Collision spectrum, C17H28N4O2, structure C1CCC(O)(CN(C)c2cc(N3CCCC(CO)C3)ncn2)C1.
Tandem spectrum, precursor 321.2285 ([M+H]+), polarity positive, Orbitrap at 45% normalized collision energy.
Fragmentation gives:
81.0695; 213 (C6H9+)
221.1393; 87 (C11H17N4O+)
223.1553; 999 (C11H19N4O+)
303.2181; 809 (C17H27N4O+)
321.2281; 286 (C17H29N4O2+)
